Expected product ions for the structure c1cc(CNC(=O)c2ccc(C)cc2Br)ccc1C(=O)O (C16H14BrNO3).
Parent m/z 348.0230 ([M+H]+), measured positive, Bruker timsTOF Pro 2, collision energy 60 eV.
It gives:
strong (>30%): 107.0497
medium (5-30%): 77.0394 135.0445
weak (<5%): 79.0548 89.0388 196.9590
Collision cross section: 175.8
